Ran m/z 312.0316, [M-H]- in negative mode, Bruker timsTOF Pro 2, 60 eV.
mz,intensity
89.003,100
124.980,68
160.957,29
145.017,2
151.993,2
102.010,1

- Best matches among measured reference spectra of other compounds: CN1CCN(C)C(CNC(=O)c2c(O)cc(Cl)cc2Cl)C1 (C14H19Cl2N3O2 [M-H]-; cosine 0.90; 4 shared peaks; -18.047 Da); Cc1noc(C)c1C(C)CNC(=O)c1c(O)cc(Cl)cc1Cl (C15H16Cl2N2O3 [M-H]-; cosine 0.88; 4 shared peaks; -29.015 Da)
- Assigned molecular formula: C13H13Cl2N3O2
- For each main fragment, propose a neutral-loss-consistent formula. 160.957 C6H3Cl2O-; 124.980 C6H2ClO-; 89.003 C6HO-
- Structural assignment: c1(CCNC(=O)c2c(O)cc(Cl)cc2Cl)cnn(C)c1
- Chemical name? 2,4-dichloro-6-hydroxy-N-[2-(1-methyl-1H-pyrazol-4-yl)ethyl]benzamide
